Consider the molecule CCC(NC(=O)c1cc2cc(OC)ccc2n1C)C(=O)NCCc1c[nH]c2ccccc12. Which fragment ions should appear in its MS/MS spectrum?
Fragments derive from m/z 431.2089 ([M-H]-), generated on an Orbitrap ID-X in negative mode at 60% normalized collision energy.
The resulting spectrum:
41.9979:24,127.0502:100,144.0443:13,145.0395:15,159.0919:7
